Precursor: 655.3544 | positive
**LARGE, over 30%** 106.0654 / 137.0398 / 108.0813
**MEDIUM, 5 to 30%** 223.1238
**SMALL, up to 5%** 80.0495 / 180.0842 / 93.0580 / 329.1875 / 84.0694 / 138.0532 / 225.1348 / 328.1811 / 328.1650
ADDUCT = [2M+H]+
FORMULA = C19H22FN3O
FRAGMENTS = 223.1238 C12H16FN2O+, 137.0398 C8H6FO+, 108.0813 C7H10N+, 106.0654 C7H8N+
SMILES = Cc1cc(C(=O)N2CCN(C(C)c3cccnc3)CC2)ccc1F
NAME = 1-(4-fluoro-3-methylbenzoyl)-4-[1-(pyridin-3-yl)ethyl]piperazine
INSTRUMENT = Bruker timsTOF Pro 2
COLLISION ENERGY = 60 eV
CCS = 259.3
